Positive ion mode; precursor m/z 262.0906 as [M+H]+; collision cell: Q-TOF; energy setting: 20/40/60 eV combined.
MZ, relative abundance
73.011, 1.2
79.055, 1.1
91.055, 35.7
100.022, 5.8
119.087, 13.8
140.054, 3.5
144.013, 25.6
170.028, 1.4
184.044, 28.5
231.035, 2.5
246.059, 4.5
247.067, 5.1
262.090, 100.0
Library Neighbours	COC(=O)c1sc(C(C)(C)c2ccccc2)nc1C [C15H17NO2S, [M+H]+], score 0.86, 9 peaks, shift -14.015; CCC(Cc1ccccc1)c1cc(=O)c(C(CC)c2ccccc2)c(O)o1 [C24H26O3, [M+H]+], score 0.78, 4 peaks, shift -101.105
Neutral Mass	261.0823
Formula	C14H15NO2S
Precursor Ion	C14H16NO2S+
Smiles	c1ccccc1C(C)(C)c1nc(C)c(C(=O)O)s1
Name	4-methyl-2-(2-phenylpropan-2-yl)-1,3-thiazole-5-carboxylic acid
